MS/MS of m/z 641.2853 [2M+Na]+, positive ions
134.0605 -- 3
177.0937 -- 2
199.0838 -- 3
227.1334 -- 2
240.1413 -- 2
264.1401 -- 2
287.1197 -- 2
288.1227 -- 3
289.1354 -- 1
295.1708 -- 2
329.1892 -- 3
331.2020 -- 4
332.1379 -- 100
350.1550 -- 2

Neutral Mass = 309.1477
Formula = C18H19N3O2
Fragments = 332.1379 C18H19N3NaO2+; 199.0838 C10H12N2NaO+; 134.0605 C8H8NO+
Smiles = NC(=O)C1c2ccccc2CCN1C(=O)c1cc[nH]c1C1CC1
Instrument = Bruker timsTOF Pro 2
Collision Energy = 60 eV
Ccs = 250.3
